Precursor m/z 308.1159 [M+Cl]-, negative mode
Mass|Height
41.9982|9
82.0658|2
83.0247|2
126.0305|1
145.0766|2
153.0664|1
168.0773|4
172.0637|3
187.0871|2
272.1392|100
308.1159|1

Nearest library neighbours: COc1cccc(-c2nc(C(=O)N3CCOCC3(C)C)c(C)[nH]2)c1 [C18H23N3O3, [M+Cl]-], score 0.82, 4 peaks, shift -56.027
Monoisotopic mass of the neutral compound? 273.1477
MolecularFormula: C15H19N3O2
Fragment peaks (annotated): 272.1392 C15H18N3O2-, 168.0773 C7H10N3O2-, 41.9982 CNO-
Which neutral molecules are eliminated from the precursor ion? ClH (hydrogen chloride) to 272.1392
Chemical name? Mavacamten
Can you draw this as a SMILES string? CC(Nc1cc(=O)n(C(C)C)c(=O)[nH]1)c1ccccc1
Instrument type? Orbitrap ID-X
CE: stepped or merged NCE 15/20/60
